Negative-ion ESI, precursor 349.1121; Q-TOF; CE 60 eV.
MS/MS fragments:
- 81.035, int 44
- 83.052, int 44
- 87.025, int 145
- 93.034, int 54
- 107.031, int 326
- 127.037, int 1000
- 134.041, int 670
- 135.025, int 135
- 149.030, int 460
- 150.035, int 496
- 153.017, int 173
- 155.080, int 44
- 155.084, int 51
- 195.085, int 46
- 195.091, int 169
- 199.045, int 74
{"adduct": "[M-H]-", "neutral_mass": "350.1190", "formula": "C16H16F2N4O3", "rdbe": "10", "smiles": "Nc1nnc(C23COCC2CN(C(=O)Cc2ccc(F)cc2F)C3)o1"}
